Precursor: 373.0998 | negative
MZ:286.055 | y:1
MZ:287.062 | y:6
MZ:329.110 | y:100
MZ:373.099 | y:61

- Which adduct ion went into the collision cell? [M-H]-
- Formula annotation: C16H23ClN2O4S
- Degree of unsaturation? 6
- Can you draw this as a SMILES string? CCCS(=O)(=O)NC1CCN(Cc2c(Cl)cccc2C(=O)O)CC1
- Instrument: Bruker timsTOF Pro 2
- CE: 20 eV
- CCS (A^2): 191.8
